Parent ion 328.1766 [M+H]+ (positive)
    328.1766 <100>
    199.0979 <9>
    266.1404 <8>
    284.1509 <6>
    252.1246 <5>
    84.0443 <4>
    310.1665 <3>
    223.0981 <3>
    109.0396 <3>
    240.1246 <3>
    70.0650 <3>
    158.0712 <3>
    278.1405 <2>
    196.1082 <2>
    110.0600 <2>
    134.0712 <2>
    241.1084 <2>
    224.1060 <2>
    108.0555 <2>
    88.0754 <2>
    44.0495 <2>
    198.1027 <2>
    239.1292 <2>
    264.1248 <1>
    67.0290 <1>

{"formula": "C17H21N5O2", "neutral_losses": "H2O (water) to 310.1665", "groups": "alcohol; benzene ring; pyrimidine", "name": "2-[(2-HYDROXYETHYL)[5-METHYL-2-(3-METHYLPHENYL)-[1,2,4]TRIAZOLO[1,5-A]PYRIMIDIN-7-YL]AMINO]ETHAN-1-OL", "smiles": "Cc1cccc(-c2nc3nc(C)cc(N(CCO)CCO)n3n2)c1", "instrument": "Orbitrap ID-X", "collision_energy": "stepped or merged NCE 20/60"}
